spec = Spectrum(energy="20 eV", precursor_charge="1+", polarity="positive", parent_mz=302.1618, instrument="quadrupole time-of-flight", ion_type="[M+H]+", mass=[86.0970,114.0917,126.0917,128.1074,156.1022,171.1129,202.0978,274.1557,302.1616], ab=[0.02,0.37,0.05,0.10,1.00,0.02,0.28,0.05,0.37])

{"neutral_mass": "301.1539", "formula": "C15H19N5O2", "rdbe": "9", "smiles": "CC1(C)COCCN1C(=O)Cn1nnc(-c2ccccc2)n1"}
